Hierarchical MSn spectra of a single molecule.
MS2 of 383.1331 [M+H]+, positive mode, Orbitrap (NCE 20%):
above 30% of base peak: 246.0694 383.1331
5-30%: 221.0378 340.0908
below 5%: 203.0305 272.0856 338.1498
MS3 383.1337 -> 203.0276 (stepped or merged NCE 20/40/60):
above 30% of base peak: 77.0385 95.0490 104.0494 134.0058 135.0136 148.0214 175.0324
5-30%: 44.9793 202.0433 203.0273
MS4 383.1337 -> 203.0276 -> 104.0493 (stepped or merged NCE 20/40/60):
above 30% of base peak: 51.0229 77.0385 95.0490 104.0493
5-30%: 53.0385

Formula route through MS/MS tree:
C20H20FN4OS+ -(C10H13FN2)-> C10H7N2OS+ -(C3HNOS)-> C7H6N+
Chemical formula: C20H19FN4OS
Output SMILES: O=C(c1csc(Nc2ccccc2)n1)N1CCN(c2ccccc2F)CC1
